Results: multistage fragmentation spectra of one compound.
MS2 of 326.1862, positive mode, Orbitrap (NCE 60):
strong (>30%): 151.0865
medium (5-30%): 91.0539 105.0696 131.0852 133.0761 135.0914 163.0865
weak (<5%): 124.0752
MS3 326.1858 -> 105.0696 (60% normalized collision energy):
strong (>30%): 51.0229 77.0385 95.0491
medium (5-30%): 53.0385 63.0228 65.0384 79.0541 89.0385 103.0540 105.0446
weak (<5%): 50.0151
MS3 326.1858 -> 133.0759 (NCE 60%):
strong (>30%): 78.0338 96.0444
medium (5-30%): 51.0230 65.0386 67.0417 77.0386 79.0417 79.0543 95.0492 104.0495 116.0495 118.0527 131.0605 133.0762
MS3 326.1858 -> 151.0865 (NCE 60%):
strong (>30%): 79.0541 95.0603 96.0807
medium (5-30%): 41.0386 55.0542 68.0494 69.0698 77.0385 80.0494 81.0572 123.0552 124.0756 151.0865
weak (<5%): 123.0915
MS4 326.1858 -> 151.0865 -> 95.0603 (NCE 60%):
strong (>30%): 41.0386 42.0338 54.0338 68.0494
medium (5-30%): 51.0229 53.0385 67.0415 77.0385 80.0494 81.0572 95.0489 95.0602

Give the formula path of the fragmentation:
C19H24N3O2+ -(C11H15N3O2)-> C8H9+
C19H24N3O2+ -(C11H15NO2)-> C8H9N2+
C19H24N3O2+ -(C11H13NO)-> C8H11N2O+ -(C3H4O)-> C5H7N2+
Question: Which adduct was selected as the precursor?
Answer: [M+H]+
Question: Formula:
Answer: C19H23N3O2
Question: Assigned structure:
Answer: O=C(Cn1cnc2c(c1=O)CCCC2)NCCCc1ccccc1
